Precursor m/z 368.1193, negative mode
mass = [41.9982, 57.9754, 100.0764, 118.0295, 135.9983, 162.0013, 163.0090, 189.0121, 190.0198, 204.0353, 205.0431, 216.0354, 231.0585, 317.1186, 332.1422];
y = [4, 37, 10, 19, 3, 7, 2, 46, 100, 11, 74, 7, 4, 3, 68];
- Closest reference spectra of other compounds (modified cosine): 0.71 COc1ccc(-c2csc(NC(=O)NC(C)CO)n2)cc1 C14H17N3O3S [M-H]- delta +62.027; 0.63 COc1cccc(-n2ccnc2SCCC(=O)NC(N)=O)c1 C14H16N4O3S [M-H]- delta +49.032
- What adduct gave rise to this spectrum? [M+Cl]-
- What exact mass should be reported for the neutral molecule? 333.1511
- What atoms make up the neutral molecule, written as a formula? C17H23N3O2S
- Assign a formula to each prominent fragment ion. 332.1422 C17H22N3O2S-; 189.0121 C9H5N2OS-; 100.0764 C5H10NO-; 41.9982 CNO-
- So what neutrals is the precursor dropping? ClH (hydrogen chloride) to 332.1422
- Which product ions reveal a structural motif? 41.9982 = cyanate
- What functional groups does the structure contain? amide, methoxy, thioether, benzene ring, imidazole
- Enter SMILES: COc1ccc(-c2cnc(SCCNC(=O)C(C)(C)C)[nH]2)cc1
- Instrument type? Orbitrap ID-X, MSn scans merged into one pseudo-MS2
- Which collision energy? NCE 15/20/40/60 merged
